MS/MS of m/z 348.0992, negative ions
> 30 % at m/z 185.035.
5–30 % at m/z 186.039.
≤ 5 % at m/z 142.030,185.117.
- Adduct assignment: [M-H]-
- what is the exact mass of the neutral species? 349.1063
- Possible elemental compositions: C12H20F4NO4P (-0.4 ppm), C19H15N3O4 (+0.6 ppm), C10H21ClFN3O7 (+3.6 ppm), C12H17F6N3S (+5.0 ppm), C8H16F4N7O2P (+7.3 ppm); 88 CHNOPSFCl formulas within 10 ppm
- Formula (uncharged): C19H15N3O4
- Annotate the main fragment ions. 185.035 C10H5N2O2-
- Compound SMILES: O=C(Cn1cnc2c(oc3ccccc32)c1=O)NOCc1ccccc1
- Which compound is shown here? N-(benzyloxy)-2-{6-oxo-8-oxa-3,5-diazatricyclo[7.4.0.0,2,7]trideca-1(9),2(7),3,10,12-pentaen-5-yl}acetamide
- MS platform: Bruker timsTOF Pro 2
- Energy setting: 40 eV
- Collision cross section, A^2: 188.6
